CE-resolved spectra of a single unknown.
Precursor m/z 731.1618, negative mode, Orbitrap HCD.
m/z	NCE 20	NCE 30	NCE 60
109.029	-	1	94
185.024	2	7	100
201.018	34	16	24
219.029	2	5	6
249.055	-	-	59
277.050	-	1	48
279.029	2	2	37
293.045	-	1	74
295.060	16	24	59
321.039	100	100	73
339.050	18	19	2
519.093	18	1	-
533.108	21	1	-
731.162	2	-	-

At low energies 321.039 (C18H9O6-) dominates the spectrum; 185.024 (C11H5O3-) does so at high energies.
Q: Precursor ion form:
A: [M-H]-
Q: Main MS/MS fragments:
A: 533.108 C28H21O11-; 519.093 C27H19O11-; 339.050 C18H11O7-; 321.039 C18H9O6-; 295.060 C17H11O5-; 293.045 C17H9O5-; 279.029 C16H7O5-; 277.050 C17H9O4-
Q: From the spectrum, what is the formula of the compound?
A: C37H32O16
Q: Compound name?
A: 9'-Methyl lithospermate B
Q: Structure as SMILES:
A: Oc1cc(C2Oc3c(O)ccc(C=CC(=O)OC(Cc4ccc(O)c(O)c4)C(=O)OC)c3C2C(=O)OC(Cc2ccc(O)c(O)c2)C(=O)O)ccc1O
